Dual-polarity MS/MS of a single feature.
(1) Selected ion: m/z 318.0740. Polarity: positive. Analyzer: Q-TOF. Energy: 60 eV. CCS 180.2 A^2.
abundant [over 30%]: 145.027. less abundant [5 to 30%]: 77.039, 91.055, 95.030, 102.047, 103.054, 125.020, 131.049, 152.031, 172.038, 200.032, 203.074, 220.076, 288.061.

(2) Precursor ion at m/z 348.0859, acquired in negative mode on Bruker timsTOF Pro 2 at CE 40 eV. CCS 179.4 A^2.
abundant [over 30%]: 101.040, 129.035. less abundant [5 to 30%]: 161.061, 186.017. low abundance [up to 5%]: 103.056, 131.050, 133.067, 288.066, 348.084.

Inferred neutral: 349.0929 from 318.0740 as [M+H-CH3OH]+, 349.0932 from 348.0859 as [M-H]-
Q: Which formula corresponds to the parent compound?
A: C18H14F3NO3
Q: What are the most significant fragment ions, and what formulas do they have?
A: from the [M-H]- precursor, 186.017 C8H3F3NO-, 161.061 C10H9O2-, 129.035 C9H5O-, 101.040 C8H5-
Q: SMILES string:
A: COCc1c(C(=O)Nc2ccc(C(F)(F)F)cc2)oc2ccccc12
